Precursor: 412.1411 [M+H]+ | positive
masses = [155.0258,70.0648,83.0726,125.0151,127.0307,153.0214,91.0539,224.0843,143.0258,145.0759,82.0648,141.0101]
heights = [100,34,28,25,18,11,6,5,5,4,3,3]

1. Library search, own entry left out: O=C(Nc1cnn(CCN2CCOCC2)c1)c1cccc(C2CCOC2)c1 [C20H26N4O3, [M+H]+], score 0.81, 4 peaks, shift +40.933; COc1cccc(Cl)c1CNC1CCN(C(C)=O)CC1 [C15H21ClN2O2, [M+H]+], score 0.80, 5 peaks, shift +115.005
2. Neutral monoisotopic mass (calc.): 411.1350
3. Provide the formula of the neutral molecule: C22H22ClN3O3
4. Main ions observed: 155.0258 C8H8ClO+, 127.0307 C7H8Cl+, 125.0151 C7H6Cl+, 83.0726 C5H9N+, 70.0648 C4H8N+
5. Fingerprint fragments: 125.0151 = chlorobenzyl; 70.0648 = pyrrolinium (proline/pyrrolidine immonium)
6. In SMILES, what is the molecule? Cc1cccc(-c2noc(C3CCCN3C(=O)COc3ccc(Cl)cc3C)n2)c1
7. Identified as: 2-(4-CHLORO-2-METHYLPHENOXY)-1-{2-[3-(3-METHYLPHENYL)-1,2,4-OXADIAZOL-5-YL]PYRROLIDIN-1-YL}ETHAN-1-ONE
8. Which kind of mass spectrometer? Orbitrap ID-X
9. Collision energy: 60% (normalized)
